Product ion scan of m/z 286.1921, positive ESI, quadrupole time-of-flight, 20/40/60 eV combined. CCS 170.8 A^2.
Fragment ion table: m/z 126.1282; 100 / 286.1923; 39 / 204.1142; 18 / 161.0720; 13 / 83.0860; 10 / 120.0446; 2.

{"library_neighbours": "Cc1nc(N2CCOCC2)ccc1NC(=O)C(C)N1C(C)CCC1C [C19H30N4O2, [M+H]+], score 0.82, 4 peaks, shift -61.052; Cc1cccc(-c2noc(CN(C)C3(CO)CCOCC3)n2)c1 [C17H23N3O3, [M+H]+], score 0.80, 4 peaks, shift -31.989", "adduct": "[M+H]+", "formula": "C17H23N3O", "fragments": "204.1142 C11H14N3O+; 161.0720 C9H9N2O+; 126.1282 C8H16N+; 83.0860 C6H11+", "smiles": "CC(C1CCC1)N(C)Cc1nc2ccccc2c(=O)n1C"}
